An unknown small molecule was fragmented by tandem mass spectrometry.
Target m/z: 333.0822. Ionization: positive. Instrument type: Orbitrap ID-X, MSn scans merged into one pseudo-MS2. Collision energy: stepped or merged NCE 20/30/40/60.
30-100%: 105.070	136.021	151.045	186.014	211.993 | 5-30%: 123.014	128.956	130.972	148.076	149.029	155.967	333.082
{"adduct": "[M+H]+", "fragments": "211.993 C9H7ClNOS+, 186.014 C8H9ClNS+, 151.045 C8H9NS+, 136.021 C7H6NS+, 105.070 C8H9+", "formula": "C17H17ClN2OS", "rdbe": "10", "smiles": "CCn1c(C(=O)NCCc2ccccc2)cc2sc(Cl)cc21"}
